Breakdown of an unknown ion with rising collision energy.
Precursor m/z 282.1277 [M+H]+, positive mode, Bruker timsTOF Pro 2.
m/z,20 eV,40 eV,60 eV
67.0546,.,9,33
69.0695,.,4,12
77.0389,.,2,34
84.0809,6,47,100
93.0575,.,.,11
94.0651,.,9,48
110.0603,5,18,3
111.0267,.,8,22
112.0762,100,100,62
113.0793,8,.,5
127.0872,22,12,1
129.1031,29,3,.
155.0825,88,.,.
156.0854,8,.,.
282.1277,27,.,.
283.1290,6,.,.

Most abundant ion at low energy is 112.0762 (C6H10NO+); at high energy it is 84.0809 (C5H10N+).
Q: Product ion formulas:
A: 155.0825 C7H11N2O2+; 129.1031 C6H13N2O+; 127.0872 C6H11N2O+; 112.0762 C6H10NO+; 111.0267 C6H7S+; 110.0603 C6H8NO+; 94.0651 C6H8N+; 93.0575 C6H7N+
Q: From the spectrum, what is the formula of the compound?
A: C13H19N3O2S
Q: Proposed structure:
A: NC(=O)C1CCN(C(=O)NCCc2ccsc2)CC1
